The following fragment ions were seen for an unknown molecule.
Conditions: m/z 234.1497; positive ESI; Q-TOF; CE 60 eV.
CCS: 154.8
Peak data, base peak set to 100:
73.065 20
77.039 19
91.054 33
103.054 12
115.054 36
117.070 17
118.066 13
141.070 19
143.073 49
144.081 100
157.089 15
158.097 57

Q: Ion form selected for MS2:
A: [M+H-H2O]+
Q: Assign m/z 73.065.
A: C4H9O+
Q: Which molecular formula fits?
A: C14H21NO3
Q: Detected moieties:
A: amide; alcohol; methoxy; benzene ring
Q: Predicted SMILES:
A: COC(C)(C)C(=O)Nc1cc(CO)c(C)cc1C
